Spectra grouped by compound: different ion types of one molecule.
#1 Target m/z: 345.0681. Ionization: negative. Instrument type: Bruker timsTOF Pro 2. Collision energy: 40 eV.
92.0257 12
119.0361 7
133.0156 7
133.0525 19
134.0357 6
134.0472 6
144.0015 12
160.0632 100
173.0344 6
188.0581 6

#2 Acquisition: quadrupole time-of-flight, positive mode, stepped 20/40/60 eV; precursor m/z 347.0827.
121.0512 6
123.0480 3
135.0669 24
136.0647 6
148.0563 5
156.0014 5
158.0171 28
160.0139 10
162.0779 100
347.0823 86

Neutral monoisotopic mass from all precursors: 346.0754 from 345.0681 as [M-H]-; 346.0754 from 347.0827 as [M+H]+.
formula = C15H12ClFN6O
fragments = from the [M+H]+ precursor, 162.0779 C7H8N5+; 158.0171 C7H6ClFN+; 156.0014 C7H4ClFN+; 148.0563 C9H7FN+; 121.0512 C5H5N4+
smiles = O=C1C(Nc2ncnc3[nH]ncc23)CCN1c1ccc(F)c(Cl)c1
